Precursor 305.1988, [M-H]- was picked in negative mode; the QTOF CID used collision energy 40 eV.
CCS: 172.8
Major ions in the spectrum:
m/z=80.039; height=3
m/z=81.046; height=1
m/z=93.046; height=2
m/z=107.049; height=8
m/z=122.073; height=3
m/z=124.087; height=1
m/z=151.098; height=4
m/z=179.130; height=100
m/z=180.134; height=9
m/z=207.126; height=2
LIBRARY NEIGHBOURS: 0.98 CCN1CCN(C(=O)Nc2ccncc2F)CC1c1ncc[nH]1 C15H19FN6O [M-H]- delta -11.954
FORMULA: C16H26N4O2
FRAGMENTS: 179.130 C9H15N4-; 151.098 C7H11N4-; 122.073 C6H8N3-; 107.049 C7H7O-
SMILES: C1(O)(C(=O)N2CCN(CC)C(c3ncc[nH]3)C2)CCCCC1
